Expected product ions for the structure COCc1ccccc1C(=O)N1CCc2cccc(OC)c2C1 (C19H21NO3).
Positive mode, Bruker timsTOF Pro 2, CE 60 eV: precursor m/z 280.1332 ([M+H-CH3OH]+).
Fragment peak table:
[132.059;24, 118.065;30, 103.054;25, 91.056;100]
